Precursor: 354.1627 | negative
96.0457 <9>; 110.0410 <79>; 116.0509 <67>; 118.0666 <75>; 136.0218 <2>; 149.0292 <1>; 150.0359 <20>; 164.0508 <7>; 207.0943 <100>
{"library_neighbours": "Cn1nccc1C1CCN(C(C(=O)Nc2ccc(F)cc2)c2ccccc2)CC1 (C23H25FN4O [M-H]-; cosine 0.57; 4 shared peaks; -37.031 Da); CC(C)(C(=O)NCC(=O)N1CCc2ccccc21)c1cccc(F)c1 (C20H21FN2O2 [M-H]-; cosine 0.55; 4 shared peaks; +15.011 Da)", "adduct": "[M-H]-", "formula": "C20H22FN3O2", "smiles": "CC(C(=O)N1CCc2ccccc21)N(C)CC(=O)Nc1cccc(F)c1", "name": "2-{[1-(2,3-dihydro-1H-indol-1-yl)-1-oxopropan-2-yl](methyl)amino}-N-(3-fluorophenyl)acetamide", "instrument": "Bruker timsTOF Pro 2", "collision_energy": "40 eV", "ccs": "187.3"}
